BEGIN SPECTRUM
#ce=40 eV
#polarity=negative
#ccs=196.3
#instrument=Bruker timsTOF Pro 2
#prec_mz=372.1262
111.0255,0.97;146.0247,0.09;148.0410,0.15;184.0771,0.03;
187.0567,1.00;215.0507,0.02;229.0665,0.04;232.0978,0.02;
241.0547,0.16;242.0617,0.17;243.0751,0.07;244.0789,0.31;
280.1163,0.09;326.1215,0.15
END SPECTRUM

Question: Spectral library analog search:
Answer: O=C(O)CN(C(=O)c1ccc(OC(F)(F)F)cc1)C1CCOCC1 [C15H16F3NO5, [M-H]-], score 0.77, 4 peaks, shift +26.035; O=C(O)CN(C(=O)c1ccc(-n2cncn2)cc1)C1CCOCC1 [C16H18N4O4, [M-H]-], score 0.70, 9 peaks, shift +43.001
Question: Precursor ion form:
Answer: [M-H]-
Question: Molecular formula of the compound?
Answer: C20H20FNO5
Question: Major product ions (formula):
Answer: 326.1215 C19H17FNO3-, 280.1163 C18H15FNO-, 244.0789 C14H11FNO2-, 187.0567 C12H8FO-, 111.0255 C6H4FO-
Question: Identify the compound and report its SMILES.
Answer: O=C(O)CN(C(=O)c1ccc(Oc2cccc(F)c2)cc1)C1CCOCC1
Question: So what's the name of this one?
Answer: 2-{1-[4-(3-fluorophenoxy)phenyl]-N-(oxan-4-yl)formamido}acetic acid
